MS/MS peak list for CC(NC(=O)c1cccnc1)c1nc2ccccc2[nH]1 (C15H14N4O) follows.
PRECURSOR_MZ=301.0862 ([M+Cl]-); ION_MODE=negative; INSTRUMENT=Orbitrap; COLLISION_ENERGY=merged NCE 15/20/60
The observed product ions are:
41.9981 19 CNO-
117.0454 2 C7H5N2-
121.0403 11 C6H5N2O-
143.0610 23 C9H7N2-
265.1093 100 C15H13N4O-
